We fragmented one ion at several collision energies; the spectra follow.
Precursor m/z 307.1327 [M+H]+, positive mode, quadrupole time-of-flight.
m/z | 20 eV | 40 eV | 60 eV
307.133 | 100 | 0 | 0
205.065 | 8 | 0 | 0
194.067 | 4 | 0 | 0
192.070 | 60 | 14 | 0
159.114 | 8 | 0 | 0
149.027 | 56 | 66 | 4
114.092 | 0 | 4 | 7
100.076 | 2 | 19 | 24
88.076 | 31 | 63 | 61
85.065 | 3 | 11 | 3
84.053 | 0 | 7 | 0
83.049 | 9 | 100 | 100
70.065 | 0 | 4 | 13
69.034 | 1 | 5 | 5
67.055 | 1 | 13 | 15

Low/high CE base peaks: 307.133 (C12H23N2O5S+) / 83.049 (C5H7O+).
FRAGMENTS	192.070 C7H14NO3S+; 149.027 C5H9O3S+; 100.076 C5H10NO+; 88.076 C4H10NO+; 85.065 C5H9O+; 83.049 C5H7O+; 70.065 C4H8N+; 67.055 C5H7+
FORMULA	C12H22N2O5S
SMILES	CC(NS(=O)(=O)CC1CCOC1)C(=O)N1CCOCC1
NAME	N-[1-(morpholin-4-yl)-1-oxopropan-2-yl]-1-(oxolan-3-yl)methanesulfonamide
